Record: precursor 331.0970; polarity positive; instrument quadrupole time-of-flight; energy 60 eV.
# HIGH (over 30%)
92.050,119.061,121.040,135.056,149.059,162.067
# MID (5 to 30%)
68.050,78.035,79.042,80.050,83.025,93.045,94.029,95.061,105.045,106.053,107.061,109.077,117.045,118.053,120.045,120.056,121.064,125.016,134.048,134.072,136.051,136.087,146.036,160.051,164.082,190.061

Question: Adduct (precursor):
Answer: [M+H]+
Question: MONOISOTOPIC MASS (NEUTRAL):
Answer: 330.0884
Question: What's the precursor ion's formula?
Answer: C16H16ClN4O2+
Question: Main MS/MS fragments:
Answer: 135.056 C7H7N2O+, 120.056 C6H6N3+, 119.061 C7H7N2+
Question: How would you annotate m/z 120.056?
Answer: C6H6N3+
Question: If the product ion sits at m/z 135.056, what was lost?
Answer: C9H9ClN2O
Question: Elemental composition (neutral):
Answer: C16H15ClN4O2
Question: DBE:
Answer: 11
Question: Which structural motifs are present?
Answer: urea, benzene ring, furan, pyrazole, aryl chloride
Question: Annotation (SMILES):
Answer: Cn1nc(-c2ccco2)cc1NC(=O)NCc1cccc(Cl)c1
